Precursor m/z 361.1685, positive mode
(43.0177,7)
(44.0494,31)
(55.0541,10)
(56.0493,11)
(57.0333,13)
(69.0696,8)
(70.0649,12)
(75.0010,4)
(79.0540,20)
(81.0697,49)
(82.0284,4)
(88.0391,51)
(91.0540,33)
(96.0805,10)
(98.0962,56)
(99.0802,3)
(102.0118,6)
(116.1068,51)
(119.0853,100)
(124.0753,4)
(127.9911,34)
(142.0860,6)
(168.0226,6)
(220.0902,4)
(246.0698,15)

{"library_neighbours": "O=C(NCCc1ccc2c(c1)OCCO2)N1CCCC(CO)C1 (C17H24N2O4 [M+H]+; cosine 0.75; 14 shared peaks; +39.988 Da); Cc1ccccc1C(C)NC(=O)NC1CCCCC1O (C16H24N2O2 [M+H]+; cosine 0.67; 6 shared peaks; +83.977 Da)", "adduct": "[M+H]+", "neutral_mass": "360.1620", "candidate_formulas": "C15H22F2N4O4 (+0.9 ppm), C18H24N4O2S (-2.1 ppm), C9H26FN8O2PS (-2.5 ppm), C10H26ClFN8OS (-2.9 ppm), C13H27F2N2O5P (-3.7 ppm); 38 CHNOPSFCl formulas within 5 ppm", "formula": "C18H24N4O2S", "smiles": "CC(C)(c1ccccc1)c1nnc(NC(=O)N2CCCC(CO)C2)s1", "instrument": "Orbitrap ID-X", "collision_energy": "60% (normalized)"}
